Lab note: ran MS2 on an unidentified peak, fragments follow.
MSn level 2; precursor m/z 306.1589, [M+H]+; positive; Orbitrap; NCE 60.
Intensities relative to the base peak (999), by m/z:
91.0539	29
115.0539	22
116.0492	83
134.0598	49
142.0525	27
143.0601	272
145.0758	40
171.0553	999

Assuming [M+H]+, subtracting the adduct gives 306.1589 - 1.0073 = 305.1516 Da for the neutral.
Q: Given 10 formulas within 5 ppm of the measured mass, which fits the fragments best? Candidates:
C9H17F2N9O -2.6 ppm, 73%
C19H19N3O -3.9 ppm, 100%
C11H21ClFN7 -4.8 ppm, 69%
Best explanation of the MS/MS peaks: C19H19N3O (-3.9 ppm, RDBE 12).
How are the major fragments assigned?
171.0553 C10H7N2O+, loss of C9H13N
145.0758 C9H9N2+, loss of C10H11NO
143.0601 C9H7N2+, loss of C10H13NO
116.0492 C8H6N+, loss of C11H14N2O
The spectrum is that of N-(3-isopropylphenyl)-4-(1H-pyrazol-1-yl)benzamide, C19H19N3O, SMILES CC(C)c1cccc(NC(=O)c2ccc(-n3cccn3)cc2)c1.
